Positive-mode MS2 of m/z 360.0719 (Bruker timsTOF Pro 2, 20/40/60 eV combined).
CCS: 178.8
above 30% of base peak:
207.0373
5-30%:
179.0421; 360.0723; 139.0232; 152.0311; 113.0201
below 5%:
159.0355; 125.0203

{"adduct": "[M+H]+", "candidate_formulas": "C15H13ClF3N3O2 (-0.6 ppm), C13H9F4N5O3 (+1.3 ppm), C16H17ClF2NO2P (-2.0 ppm), C18H12ClF2N3O (+2.6 ppm), C17H20Cl2FNS (-8.7 ppm); 120 CHNOPSFCl formulas within 10 ppm", "formula": "C18H12ClF2N3O", "precursor_ion": "C18H13ClF2N3O+", "fragments": "179.0421 C9H5F2N2+, 113.0201 C6H3F2+", "rdbe": "13", "smiles": "O=C(c1ccn(-c2c(F)cccc2F)n1)N1CCc2c(Cl)cccc21", "name": "4-chloro-1-[1-(2,6-difluorophenyl)-1H-pyrazole-3-carbonyl]-2,3-dihydro-1H-indole"}
